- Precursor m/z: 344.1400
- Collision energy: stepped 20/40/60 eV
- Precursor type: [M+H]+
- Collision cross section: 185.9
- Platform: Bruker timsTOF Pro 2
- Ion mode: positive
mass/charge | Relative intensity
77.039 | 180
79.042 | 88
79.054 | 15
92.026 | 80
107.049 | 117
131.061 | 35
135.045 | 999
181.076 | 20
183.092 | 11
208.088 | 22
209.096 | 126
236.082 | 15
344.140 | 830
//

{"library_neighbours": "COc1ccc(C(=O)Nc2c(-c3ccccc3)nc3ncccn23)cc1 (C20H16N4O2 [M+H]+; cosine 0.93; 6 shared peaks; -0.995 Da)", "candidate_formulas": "C18H18FN3O3 (-1.4 ppm), C21H17N3O2 (+1.9 ppm), C18H21N3O2S (-7.9 ppm); 60 CHNOPSFCl formulas within 10 ppm", "formula": "C21H17N3O2", "fragments": "135.045 C8H7O2+; 107.049 C7H7O+; 77.039 C6H5+", "smiles": "COc1ccc(C(=O)Nc2c(-c3ccccc3)nc3ccccn23)cc1", "name": "4-methoxy-N-{2-phenylimidazo[1,2-a]pyridin-3-yl}benzamide"}
